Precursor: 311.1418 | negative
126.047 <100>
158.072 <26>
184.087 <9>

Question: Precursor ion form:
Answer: [M-H]-
Question: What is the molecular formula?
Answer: C16H17FN6
Question: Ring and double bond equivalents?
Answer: 11
Question: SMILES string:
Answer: Cc1ncnc(N2CCN(c3nc4ccccc4[nH]3)CC2)c1F
Question: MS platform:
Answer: Orbitrap ID-X
Question: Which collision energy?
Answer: NCE 45
